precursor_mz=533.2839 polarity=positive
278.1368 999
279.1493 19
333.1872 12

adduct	[2M+Na]+
formula	C13H21NO4
rdbe	4
instrument	Bruker timsTOF Pro 2
collision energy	stepped 20/40/60 eV
ccs	236.6
